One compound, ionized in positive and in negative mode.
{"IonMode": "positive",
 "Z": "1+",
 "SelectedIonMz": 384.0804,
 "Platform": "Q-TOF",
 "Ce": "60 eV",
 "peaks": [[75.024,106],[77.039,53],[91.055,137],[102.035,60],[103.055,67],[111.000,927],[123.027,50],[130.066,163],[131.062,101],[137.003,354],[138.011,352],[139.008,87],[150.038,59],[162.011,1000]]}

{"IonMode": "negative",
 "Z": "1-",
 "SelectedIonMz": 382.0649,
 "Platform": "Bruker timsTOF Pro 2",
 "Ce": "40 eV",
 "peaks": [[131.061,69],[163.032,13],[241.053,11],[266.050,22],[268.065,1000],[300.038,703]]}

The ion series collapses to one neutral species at 383.0731 from 384.0804 as [M+H]+, 383.0722 from 382.0649 as [M-H]-.
- What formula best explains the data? C17H14ClN7S
- Write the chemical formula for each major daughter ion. from the [M+H]+ precursor, 111.000 C6H4Cl+; 91.055 C7H7+; 77.039 C6H5+; 75.024 C6H3+
- Which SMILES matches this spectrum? Cc1ccc(-n2c(SCc3nnn[nH]3)nnc2-c2cccc(Cl)c2)cc1
